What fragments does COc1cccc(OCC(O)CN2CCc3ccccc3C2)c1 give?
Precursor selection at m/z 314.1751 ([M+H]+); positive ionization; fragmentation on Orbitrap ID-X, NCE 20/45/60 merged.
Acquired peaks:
314.175   1000 C19H24NO3+
146.096   267 C10H12N+
190.123   165 C12H16NO+
44.049   153 C2H6N+
172.112   136 C12H14N+
86.060   93 C4H8NO+
105.070   66 C8H9+
163.075   65 C10H11O2+
